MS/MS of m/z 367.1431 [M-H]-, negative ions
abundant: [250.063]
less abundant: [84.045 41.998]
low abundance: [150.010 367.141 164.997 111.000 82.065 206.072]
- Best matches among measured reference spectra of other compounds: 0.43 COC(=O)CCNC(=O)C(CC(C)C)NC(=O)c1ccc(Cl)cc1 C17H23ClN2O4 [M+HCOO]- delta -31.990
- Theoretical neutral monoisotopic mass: 368.1503
- Formula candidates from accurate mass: C17H25FN4S2 (-0.2 ppm), C18H25ClN2O4 (+0.2 ppm), C14H23F3N4O2S (+2.7 ppm), C21H24ClF3 (-4.0 ppm); 39 CHNOPSFCl formulas within 5 ppm
- Formula: C18H25ClN2O4
- Elemental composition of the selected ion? C18H24ClN2O4-
- RDBE: 7
- Structural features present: ester, amide, methoxy, benzene ring, aryl chloride
- Give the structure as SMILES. COC(=O)CCCNC(=O)C(CC(C)C)NC(=O)c1ccc(Cl)cc1
- Instrument: Orbitrap ID-X
- Which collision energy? stepped or merged NCE 15/20/60
